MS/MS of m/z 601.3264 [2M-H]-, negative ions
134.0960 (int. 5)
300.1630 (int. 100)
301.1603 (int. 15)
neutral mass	301.1678
formula	C18H23NO3
precursor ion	C36H45N2O6-
smiles	CC(Cc1ccc(NC(=O)C2CCC=CCC2)cc1)C(=O)O
instrument	Bruker timsTOF Pro 2
collision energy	20/40/60 eV combined
ccs	243.3
